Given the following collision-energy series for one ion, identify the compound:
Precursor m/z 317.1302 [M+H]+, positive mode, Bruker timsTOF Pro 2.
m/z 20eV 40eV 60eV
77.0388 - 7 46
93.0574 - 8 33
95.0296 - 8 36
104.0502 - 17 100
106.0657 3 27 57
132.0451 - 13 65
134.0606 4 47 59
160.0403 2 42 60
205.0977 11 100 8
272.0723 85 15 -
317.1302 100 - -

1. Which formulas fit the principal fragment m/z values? 272.0723 C15H11FNO3+; 205.0977 C11H13N2O2+; 106.0657 C7H8N+; 95.0296 C6H4F+; 93.0574 C6H7N+; 77.0388 C6H5+
2. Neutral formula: C17H17FN2O3
3. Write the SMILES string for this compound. c1ccc(OCC(=O)Nc2cccc(C(=O)NCC)c2)c(F)c1
4. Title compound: N-ethyl-3-[2-(2-fluorophenoxy)acetamido]benzamide
